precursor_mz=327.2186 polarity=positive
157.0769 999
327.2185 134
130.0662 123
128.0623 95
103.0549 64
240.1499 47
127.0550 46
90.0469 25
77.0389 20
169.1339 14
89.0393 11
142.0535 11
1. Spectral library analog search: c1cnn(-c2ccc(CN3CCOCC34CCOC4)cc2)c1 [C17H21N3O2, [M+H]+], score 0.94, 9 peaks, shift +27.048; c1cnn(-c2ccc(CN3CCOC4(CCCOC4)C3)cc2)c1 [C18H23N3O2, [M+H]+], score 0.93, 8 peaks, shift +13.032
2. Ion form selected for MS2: [M+H]+
3. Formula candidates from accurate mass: C19H26N4O (+2.0 ppm), C9H27FN10S (-3.6 ppm), C16H32F2O2S (+6.8 ppm), C12H31N4O4P (+9.3 ppm); 20 CHNOPSFCl formulas within 10 ppm
4. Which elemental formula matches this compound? C19H26N4O
5. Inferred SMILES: CC1C(N2CCOCC2)CCN1Cc1ccc(-n2cccn2)cc1
6. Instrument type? Bruker timsTOF Pro 2
7. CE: 20/40/60 eV combined
8. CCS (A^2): 184.3
